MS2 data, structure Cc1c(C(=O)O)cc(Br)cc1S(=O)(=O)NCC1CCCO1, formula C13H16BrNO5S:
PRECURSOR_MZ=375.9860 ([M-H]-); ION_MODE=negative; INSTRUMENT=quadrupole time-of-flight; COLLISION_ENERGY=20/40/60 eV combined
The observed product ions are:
strong (>30%): 78.9180 [Br-] 331.9957 [C12H15BrNO3S-]
medium (5-30%): 164.0388 [C5H10NO3S-] 375.9848 [C13H15BrNO5S-]
CCS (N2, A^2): 170.8
